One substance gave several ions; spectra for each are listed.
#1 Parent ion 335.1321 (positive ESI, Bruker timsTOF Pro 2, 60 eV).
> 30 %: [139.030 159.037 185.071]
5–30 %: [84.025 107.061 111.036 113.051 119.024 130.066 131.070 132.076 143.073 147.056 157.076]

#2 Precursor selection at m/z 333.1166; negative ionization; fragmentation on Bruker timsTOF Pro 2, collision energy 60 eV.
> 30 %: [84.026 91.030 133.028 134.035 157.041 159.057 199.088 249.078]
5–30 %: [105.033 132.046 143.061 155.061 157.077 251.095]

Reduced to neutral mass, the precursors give 334.1248 from 335.1321 as [M+H]+, 334.1239 from 333.1166 as [M-H]-.
FORMULA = C16H16F2N4O2
FRAGMENTS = from the [M+H]+ precursor, 185.071 C11H9N2O+; 159.037 C6H5F2N2O+; 139.030 C6H4FN2O+; 130.066 C9H8N+; 119.024 C6H3N2O+
SMILES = O=C1CCCc2cc(NC(=O)c3ccnn3CC(F)F)ccc2N1
